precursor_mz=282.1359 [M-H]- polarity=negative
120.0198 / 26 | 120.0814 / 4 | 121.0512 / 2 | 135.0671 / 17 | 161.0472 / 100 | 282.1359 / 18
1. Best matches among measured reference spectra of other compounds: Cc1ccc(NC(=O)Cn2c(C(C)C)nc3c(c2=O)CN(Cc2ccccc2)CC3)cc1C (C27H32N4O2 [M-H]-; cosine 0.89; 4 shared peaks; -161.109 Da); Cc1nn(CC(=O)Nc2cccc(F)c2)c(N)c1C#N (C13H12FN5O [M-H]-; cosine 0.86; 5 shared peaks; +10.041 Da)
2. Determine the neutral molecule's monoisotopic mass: 283.1433
3. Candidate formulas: C15H17N5O (-0.5 ppm), C15H25NS2 (+1.2 ppm), C7H19ClFN9 (-1.5 ppm), C10H17F4N5 (+4.1 ppm), C9H19F2N5O3 (-8.5 ppm); 16 CHNOPSFCl formulas within 10 ppm
4. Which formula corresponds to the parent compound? C15H17N5O
5. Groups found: amide; nitrile; benzene ring; pyrazole
6. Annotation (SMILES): c1cc(C)cc(NC(=O)Cn2nc(C)c(C#N)c2N)c1C
7. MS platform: Bruker timsTOF Pro 2
8. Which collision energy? 20 eV
9. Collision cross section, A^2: 182.6
